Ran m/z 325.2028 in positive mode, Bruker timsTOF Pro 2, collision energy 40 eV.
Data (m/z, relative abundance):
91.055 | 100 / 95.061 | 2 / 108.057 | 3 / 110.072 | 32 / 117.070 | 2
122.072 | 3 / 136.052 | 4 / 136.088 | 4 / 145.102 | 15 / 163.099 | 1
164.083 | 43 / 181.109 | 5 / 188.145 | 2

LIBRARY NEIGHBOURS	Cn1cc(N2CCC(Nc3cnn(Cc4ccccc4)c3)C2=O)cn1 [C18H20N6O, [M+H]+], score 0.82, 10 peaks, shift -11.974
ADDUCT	[M+H]+
FORMULA	C19H24N4O
SMILES	Cn1cc(N2CCC(NC3CCCC3c3ccccc3)C2=O)cn1
